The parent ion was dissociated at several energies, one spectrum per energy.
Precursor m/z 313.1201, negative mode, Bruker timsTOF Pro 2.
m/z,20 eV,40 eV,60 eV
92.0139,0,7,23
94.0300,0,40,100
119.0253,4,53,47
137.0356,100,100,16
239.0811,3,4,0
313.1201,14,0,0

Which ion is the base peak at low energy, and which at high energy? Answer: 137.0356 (C6H5N2O2-) and 94.0300 (C5H4NO-), respectively.
Which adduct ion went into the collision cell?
[M-H]-
Fragment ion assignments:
137.0356 C6H5N2O2-, 119.0253 C6H3N2O-, 94.0300 C5H4NO-, 92.0139 C5H2NO-
Predicted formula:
C17H18N2O4
Structure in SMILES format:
COC(=O)CC(NC(=O)c1cccnc1O)c1ccc(C)cc1
